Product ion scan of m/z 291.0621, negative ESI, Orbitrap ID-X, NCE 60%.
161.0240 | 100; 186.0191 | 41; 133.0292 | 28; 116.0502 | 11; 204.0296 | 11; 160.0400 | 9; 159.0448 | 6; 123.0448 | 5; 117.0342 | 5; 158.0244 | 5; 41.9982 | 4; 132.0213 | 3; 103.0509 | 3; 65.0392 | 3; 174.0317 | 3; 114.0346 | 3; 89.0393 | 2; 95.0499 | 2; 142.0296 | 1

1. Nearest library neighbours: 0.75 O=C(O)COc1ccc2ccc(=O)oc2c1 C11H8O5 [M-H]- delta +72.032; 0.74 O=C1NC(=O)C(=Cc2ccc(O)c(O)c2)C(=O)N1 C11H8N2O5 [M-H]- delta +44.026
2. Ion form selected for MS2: [M-H]-
3. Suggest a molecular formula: C13H12N2O6
4. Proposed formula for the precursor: C13H11N2O6-
5. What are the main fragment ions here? 204.0296 C10H6NO4-; 186.0191 C10H4NO3-; 161.0240 C9H5O3-; 160.0400 C9H6NO2-; 133.0292 C8H5O2-
6. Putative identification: HADA
7. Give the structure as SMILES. NC(CNC(=O)c1cc2ccc(O)cc2oc1=O)C(=O)O
